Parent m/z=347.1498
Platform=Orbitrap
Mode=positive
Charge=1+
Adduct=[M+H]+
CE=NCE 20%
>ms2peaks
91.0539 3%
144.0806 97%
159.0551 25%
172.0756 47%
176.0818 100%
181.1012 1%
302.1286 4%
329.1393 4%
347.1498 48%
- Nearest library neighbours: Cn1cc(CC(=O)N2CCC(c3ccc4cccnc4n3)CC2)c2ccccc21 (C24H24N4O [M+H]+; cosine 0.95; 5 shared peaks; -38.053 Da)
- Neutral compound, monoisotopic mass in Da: 346.1430
- Molecular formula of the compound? C20H18N4O2
- Proposed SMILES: Cn1cc(CC(=O)NCc2nccnc2-c2ccco2)c2ccccc21
